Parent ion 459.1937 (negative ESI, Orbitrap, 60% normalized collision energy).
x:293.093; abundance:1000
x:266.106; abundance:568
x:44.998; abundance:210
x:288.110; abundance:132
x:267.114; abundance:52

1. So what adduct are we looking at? [M+HCOO]-
2. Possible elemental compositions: C23H27FN2O4 (0.0 ppm), C17H35ClN2O5S (-0.1 ppm), C16H33ClFN4O3P (-1.9 ppm), C19H36Cl2O5 (+3.7 ppm), C26H26F4 (-3.8 ppm); 58 CHNOPSFCl formulas within 5 ppm
3. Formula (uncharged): C23H27FN2O4
4. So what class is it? Benzene and substituted derivatives / Benzoic acids and derivatives
5. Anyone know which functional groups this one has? amide; alcohol; benzene ring; aryl fluoride
6. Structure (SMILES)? CC(=O)Nc1c(F)cc(C(=O)NC2CCC(O)CC2)cc1OC(C)c1ccccc1
